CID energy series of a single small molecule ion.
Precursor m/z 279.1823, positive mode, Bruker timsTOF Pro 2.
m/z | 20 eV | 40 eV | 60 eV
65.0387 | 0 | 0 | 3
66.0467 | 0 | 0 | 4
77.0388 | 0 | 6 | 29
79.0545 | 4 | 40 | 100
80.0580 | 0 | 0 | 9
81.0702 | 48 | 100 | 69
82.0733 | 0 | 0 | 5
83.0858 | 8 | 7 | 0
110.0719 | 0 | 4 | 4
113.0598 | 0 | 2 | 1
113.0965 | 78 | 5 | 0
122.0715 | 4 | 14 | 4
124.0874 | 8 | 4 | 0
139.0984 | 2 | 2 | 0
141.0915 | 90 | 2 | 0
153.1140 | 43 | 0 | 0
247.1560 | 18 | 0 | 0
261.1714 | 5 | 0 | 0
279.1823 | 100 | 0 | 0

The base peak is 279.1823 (C14H23N4O2+) when the collision energy is low and 79.0545 (C6H7+) when it is high.
{"adduct": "[M+H]+", "formula": "C14H22N4O2", "smiles": "COCCC1(C(=O)NCc2nncn2C2CC2)CCC1"}
